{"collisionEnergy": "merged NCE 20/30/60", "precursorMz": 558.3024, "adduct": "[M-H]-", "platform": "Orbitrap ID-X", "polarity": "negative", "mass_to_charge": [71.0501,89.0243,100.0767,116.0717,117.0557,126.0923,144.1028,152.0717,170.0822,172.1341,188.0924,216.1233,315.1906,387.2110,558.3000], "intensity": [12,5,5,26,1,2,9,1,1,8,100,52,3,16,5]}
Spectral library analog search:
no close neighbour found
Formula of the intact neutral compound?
C26H45N3O10
Precursor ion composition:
C26H44N3O10-
Annotate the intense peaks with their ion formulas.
216.1233 C10H18NO4-; 188.0924 C8H14NO4-; 172.1341 C9H18NO2-; 144.1028 C7H14NO2-; 116.0717 C5H10NO2-; 100.0767 C5H10NO-; 71.0501 C4H7O-
Molecule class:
Depsipeptides
Suggested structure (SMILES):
C(C)(C)C(NC(=O)C(OC(=O)C(NC(=O)C(C)O)C(C)C)C(C)C)C(=O)OC(C)C(=O)NC(C(=O)O)C(C)C
